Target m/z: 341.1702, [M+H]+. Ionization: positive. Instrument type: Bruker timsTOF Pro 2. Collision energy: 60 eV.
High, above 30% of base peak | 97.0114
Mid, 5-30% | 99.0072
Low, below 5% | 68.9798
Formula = C17H25FN2O2S
Groups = amide; tertiary amine; pyrrolidine; thiophene
Name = 2-(cyclopropylmethoxy)-N-{[(2S,4S)-4-fluoro-1-[(thiophen-2-yl)methyl]pyrrolidin-2-yl]methyl}propanamide
Smiles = CC(OCC1CC1)C(=O)NCC1CC(F)CN1Cc1cccs1
